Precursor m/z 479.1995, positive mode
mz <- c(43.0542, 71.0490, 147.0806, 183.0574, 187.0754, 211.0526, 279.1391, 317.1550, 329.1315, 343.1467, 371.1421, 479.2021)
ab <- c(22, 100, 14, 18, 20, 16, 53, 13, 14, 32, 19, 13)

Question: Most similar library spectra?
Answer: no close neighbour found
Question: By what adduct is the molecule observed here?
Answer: [M+H]+
Question: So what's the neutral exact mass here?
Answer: 478.1922
Question: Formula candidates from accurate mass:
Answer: C26H32ClFO5 (0.0 ppm), C14H33Cl2FN10OS (+0.3 ppm), C19H38Cl2FN2O4P (-1.7 ppm), C27H33ClF2OS (+2.8 ppm); 138 CHNOPSFCl formulas within 5 ppm
Question: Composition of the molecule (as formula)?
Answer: C26H32ClFO5
Question: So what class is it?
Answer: Lipids and lipid-like molecules > Steroids and steroid derivatives > Pregnane steroids
Question: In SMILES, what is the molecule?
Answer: CCCC(=O)OC1(C(=O)CCl)C(C)CC2C3CCC4=CC(=O)C=CC4(C)C3(F)C(=O)CC21C
Question: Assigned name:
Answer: clobetasone butyrate
Question: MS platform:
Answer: Orbitrap ID-X
Question: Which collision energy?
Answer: NCE 20
